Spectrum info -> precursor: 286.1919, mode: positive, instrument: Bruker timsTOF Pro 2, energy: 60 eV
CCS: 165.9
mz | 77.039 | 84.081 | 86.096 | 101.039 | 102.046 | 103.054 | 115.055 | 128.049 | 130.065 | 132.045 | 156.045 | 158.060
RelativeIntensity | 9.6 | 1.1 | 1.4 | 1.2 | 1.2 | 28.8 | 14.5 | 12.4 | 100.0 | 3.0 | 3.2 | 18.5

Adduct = [M+H]+
Formula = C17H23N3O
Smiles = CCN1CCCN(Cc2cc3ccccc3[nH]c2=O)CC1
